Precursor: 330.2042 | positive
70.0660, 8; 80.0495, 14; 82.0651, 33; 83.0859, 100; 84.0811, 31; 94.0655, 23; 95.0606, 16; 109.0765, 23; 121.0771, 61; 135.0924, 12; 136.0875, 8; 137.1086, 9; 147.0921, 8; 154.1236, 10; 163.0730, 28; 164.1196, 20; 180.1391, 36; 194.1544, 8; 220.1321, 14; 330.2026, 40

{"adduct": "[M+H]+", "formula": "C16H23N7O", "fragments": "180.1391 C11H18NO+, 121.0771 C7H9N2+, 83.0859 C6H11+", "smiles": "c1cc2nnnn2nc1N1CCCN(C(=O)CC2CCCC2)CC1", "instrument": "Bruker timsTOF Pro 2", "collision_energy": "40 eV", "ccs": "175.1"}
